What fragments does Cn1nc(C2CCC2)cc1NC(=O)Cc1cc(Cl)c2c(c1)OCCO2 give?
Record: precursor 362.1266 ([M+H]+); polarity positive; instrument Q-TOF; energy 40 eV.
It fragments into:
big peaks (over 30%) at m/z 124.0872 [C6H10N3+], 152.1184 [C8H14N3+].
mid-size peaks (5 to 30%) at m/z 125.0839, 150.0664 [C7H8N3O+], 178.0976 [C9H12N3O+], 183.0209 [C9H8ClO2+], 334.0955 [C16H17ClN3O3+], 362.1268 [C18H21ClN3O3+].
small peaks (up to 5%) at m/z 98.0717 [C4H8N3+], 110.0715 [C5H8N3+].
Collision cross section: 192.6
